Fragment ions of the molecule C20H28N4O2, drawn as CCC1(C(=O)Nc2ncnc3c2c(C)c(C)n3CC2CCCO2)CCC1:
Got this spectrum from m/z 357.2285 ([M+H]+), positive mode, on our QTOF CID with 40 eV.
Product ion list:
strong (>30%): 230.1295 [C13H16N3O+] 247.1564 [C13H19N4O+] 329.1984 [C18H25N4O2+] 357.2296 [C20H29N4O2+]
medium (5-30%): 83.0863 [C6H11+] 97.0655 [C6H9O+] 163.0980 [C8H11N4+] 248.1437 257.1404 [C14H17N4O+] 259.1564 [C14H19N4O+] 311.1879 [C18H23N4O+] 339.2190 [C20H27N4O+]
